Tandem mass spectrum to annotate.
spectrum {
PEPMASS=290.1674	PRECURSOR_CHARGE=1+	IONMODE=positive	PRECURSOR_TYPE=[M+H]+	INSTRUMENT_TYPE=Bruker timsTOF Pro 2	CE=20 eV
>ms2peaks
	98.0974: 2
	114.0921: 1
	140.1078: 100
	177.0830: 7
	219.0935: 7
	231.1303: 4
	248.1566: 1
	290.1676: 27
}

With [M+H]+ as the ion type, we get M = 290.1674 - 1.0073 = 289.1601.
Got 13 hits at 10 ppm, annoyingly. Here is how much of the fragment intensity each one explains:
C13H21F2N3O2 -0.2 ppm, 83%
C14H25FNO2P -2.0 ppm, 83%
C16H20FN3O +3.7 ppm, 98%
C11H23N5O2S +10.0 ppm, 93%
Going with C16H20FN3O here - most fragments fit it, +3.7 ppm off, RDBE 8.
How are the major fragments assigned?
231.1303 C14H16FN2+, loss of C2H5NO
219.0935 C12H12FN2O+, loss of C4H9N
177.0830 C10H10FN2+, loss of C6H11NO
140.1078 C8H14NO+, loss of C8H7FN2
Bond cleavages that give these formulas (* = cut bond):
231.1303 *CCN(Cc1ccc(F)cc1C#N)C(C)(C)C*
177.0830 *CCN(*)Cc1ccc(F)cc1C#N
140.1078 *CCN(CC(*)(C)C)C(C)=O
Annotated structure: 2-[(4-acetyl-2,2-dimethylpiperazin-1-yl)methyl]-5-fluorobenzonitrile (C16H20FN3O), CC(=O)N1CCN(Cc2ccc(F)cc2C#N)C(C)(C)C1
A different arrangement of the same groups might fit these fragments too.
